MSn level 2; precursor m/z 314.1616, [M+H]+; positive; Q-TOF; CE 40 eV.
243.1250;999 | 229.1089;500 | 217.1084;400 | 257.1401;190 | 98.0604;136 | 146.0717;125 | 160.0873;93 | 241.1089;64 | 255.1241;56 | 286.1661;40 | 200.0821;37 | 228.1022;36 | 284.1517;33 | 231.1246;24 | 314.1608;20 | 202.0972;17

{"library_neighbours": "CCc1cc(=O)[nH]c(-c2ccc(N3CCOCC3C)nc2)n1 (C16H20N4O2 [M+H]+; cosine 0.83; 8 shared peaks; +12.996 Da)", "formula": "C16H19N5O2", "precursor_ion": "C16H20N5O2+", "groups": "lactam, pyridine, piperazine, pyrimidine", "smiles": "CCc1cc(=O)[nH]c(-c2ccc(N3CCN(C)C(=O)C3)nc2)n1", "name": "6-ethyl-2-[6-(4-methyl-3-oxopiperazin-1-yl)pyridin-3-yl]-3,4-dihydropyrimidin-4-one"}
